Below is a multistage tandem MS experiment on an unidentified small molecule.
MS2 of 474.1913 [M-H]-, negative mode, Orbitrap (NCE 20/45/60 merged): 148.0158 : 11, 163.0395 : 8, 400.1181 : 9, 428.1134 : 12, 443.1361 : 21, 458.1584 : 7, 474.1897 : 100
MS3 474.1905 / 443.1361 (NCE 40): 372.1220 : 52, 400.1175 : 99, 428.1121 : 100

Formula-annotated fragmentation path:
C28H28NO6-, minus C2H7 gives C26H21NO6-
1. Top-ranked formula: C28H29NO6
2. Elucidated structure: COc1cc(C=Cc2ccc(NC(=O)C=Cc3cc(OC)c(OC)c(OC)c3)cc2)cc(OC)c1
3. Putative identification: STAT3-IN-1
